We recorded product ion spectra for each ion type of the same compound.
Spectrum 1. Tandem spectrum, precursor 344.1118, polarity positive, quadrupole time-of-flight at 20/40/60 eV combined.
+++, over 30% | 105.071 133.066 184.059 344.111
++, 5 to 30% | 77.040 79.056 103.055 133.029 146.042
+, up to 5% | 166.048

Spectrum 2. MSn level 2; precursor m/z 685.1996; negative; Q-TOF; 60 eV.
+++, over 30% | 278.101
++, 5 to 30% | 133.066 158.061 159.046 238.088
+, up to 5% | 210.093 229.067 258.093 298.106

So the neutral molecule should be 343.1045 from 344.1118 as [M+H]+, 343.1034 from 685.1996 as [2M-H]-.
1. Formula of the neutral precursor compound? C16H16F3NO4
2. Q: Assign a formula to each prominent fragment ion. from the [2M-H]- precursor, 159.046 C10H7O2-; 158.061 C10H8NO-; 133.066 C9H9O-
3. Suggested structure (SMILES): O=C(O)C1(C(F)(F)F)CCN(C(=O)C2CCOc3ccccc32)C1
